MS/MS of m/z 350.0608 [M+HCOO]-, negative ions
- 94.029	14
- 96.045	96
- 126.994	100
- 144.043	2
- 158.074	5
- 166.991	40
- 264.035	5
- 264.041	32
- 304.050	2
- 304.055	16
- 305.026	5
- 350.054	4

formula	C13H14ClF2NO3
fragments	304.055 C13H13ClF2NO3-; 166.991 C8H4ClO2-; 126.994 C6H4ClO-; 96.045 C5H6NO-; 94.029 C5H4NO-
smiles	O=C(COc1ccc(Cl)cc1)N1CCC(O)(C(F)F)C1
instrument	Bruker timsTOF Pro 2
collision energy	stepped 20/40/60 eV
ccs	174.4
